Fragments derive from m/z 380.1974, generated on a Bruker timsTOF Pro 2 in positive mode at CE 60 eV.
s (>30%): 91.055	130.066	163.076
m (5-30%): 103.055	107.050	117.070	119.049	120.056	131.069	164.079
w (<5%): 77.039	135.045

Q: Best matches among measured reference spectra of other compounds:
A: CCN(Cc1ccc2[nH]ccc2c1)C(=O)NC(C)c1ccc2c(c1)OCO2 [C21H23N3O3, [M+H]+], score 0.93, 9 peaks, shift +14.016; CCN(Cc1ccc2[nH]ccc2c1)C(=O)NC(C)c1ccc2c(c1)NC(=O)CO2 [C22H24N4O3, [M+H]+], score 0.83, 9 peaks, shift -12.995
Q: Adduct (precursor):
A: [M+H]+
Q: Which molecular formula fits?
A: C22H25N3O3
Q: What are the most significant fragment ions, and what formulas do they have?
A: 163.076 C10H11O2+; 130.066 C9H8N+; 119.049 C8H7O+; 117.070 C9H9+; 107.050 C7H7O+; 103.055 C8H7+; 91.055 C7H7+; 77.039 C6H5+
Q: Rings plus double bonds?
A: 12
Q: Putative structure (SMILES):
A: CCN(Cc1ccc2[nH]ccc2c1)C(=O)NC(C)c1ccc2c(c1)OCCO2
